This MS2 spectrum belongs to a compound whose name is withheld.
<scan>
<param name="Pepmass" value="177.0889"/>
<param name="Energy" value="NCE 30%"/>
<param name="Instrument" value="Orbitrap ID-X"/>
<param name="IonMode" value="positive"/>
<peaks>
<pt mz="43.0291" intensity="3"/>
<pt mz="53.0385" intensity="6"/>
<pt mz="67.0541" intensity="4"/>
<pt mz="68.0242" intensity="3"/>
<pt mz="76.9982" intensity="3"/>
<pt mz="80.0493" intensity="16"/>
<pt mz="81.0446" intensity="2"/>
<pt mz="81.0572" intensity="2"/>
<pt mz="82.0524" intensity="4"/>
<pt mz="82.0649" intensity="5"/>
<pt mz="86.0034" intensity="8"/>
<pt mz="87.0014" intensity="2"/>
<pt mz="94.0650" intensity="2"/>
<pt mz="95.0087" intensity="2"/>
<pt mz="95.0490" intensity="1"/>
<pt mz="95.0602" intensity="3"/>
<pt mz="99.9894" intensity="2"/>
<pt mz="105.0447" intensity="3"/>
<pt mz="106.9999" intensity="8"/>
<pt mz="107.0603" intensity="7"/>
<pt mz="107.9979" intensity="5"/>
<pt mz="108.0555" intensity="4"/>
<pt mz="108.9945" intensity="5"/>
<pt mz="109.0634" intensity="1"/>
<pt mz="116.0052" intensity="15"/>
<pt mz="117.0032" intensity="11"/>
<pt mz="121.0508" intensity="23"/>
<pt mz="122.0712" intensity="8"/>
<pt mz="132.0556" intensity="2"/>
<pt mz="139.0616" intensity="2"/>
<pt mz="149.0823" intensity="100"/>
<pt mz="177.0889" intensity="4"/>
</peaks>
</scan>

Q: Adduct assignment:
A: [M+H]+
Q: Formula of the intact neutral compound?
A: C7H8N6
Q: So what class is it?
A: Tetrazoles
Q: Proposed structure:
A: C1Cc2[nH]nc(-c3nn[nH]n3)c2C1
